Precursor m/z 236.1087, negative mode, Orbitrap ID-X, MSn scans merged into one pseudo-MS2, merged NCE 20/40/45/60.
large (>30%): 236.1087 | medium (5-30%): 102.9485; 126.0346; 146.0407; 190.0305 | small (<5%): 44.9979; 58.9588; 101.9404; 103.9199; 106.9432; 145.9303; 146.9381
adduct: [M-H]-
formula: C13H16FNO2
smiles: O=C(O)C1CCCCN1Cc1ccc(F)cc1
